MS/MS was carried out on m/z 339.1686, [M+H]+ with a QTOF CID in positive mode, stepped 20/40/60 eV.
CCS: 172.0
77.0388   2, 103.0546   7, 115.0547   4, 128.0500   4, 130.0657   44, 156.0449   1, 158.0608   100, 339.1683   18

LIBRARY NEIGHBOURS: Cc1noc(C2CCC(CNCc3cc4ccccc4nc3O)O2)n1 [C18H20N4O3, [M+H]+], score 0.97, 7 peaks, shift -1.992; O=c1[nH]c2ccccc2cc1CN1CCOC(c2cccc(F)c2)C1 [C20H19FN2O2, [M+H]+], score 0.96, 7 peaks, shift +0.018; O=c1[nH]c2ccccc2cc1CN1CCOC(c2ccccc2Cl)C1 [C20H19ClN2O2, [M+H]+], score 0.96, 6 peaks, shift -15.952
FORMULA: C18H21F3N2O
PRECURSOR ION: C18H22F3N2O+
SMILES: N1(Cc2cc3ccccc3[nH]c2=O)CCCC1(CCC)C(F)(F)F
NAME: 3-{[2-propyl-2-(trifluoromethyl)pyrrolidin-1-yl]methyl}-1,2-dihydroquinolin-2-one
